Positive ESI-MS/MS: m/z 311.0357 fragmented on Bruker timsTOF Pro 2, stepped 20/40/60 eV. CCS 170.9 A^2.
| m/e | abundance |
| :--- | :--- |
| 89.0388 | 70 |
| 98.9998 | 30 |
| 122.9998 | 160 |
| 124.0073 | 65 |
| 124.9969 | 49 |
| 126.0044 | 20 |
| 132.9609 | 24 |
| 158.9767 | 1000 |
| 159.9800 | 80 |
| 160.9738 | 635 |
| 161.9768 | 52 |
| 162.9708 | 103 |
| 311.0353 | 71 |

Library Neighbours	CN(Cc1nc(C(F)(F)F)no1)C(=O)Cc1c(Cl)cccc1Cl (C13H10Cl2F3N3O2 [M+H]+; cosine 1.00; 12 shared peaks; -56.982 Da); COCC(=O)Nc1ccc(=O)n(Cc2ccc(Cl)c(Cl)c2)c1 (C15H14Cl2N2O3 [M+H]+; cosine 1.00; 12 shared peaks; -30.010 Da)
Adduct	[M+H]+
Neutral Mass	310.0276
Formula	C14H12Cl2N2O2
Rdbe	9
Smiles	CC(=O)Nc1ccc(=O)n(Cc2ccc(Cl)c(Cl)c2)c1
